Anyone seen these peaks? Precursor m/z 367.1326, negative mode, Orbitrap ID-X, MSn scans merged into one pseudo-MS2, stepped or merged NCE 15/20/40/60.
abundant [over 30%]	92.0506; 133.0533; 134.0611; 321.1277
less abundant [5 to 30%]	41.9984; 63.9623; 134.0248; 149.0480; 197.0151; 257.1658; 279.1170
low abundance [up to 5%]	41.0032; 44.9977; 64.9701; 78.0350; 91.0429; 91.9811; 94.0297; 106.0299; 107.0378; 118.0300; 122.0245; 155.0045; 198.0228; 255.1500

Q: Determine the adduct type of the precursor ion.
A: [M+HCOO]-
Q: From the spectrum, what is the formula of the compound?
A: C16H22N2O3S
Q: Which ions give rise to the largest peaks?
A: 321.1277 C16H21N2O3S-, 134.0611 C8H8NO-, 133.0533 C8H7NO-
Q: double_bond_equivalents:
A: 7
Q: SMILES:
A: CC(=O)Nc1ccc(S(=O)(=O)NCC2CC3CCC2C3)cc1
